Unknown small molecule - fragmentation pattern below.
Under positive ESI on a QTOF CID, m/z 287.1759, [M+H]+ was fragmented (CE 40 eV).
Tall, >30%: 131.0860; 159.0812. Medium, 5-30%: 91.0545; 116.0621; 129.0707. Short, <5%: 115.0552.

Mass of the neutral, [M+H]+ basis: 287.1759 - 1.0073 = 286.1686 Da
Q: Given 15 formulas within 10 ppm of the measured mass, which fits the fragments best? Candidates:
C8H24FN6O2P +1.3 ppm, 84%
C17H22N2O2 +1.7 ppm, 100%
C7H20F2N8O2 +3.1 ppm, 83%
C10H19FN8O +7.1 ppm, 95%
Most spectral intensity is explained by C17H22N2O2; it sits at +1.7 ppm with RDBE 8.
Identify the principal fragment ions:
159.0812 C11H11O+, loss of C6H12N2O
131.0860 C10H11+, loss of C7H12N2O2
129.0707 C10H9+, loss of C7H14N2O2
116.0621 C9H8+, loss of C8H15N2O2
91.0545 C7H7+, loss of C10H16N2O2; benzyl/tropylium
Structural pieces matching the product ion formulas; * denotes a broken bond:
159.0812 *C(=O)c1cccc2c1CCCC2
131.0860 *c1cccc2c1CCCC2
129.0707 *c1cccc2c1CCCC2
The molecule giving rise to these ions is CC1(CNC(=O)c2cccc3c2CCCC3)CCC(=O)N1 (C17H22N2O2).
